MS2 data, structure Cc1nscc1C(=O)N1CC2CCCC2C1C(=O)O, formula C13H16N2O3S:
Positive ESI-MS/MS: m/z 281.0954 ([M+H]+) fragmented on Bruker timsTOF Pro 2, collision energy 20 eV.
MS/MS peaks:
>30% at m/z 110.0968 126.0011 235.0901.
5-30% at m/z 281.0957.
CCS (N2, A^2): 160.5
